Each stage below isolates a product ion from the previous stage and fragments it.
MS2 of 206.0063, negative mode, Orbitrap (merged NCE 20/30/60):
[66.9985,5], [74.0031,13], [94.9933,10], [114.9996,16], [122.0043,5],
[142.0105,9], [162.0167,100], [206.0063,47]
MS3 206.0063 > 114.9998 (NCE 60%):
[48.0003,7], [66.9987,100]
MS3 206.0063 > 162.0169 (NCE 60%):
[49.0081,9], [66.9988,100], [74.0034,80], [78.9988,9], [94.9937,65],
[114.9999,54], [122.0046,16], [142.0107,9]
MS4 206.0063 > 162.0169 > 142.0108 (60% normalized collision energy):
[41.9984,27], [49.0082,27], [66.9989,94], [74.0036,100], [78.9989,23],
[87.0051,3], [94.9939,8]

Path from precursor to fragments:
C7H3F3NO3- -(CO2)-> C6H3F3NO- -(FH)-> C6H2F2NO-
1. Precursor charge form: [M-H]-
2. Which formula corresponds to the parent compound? C7H4F3NO3
3. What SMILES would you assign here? O=C(O)c1cc(C(F)(F)F)c[nH]c1=O
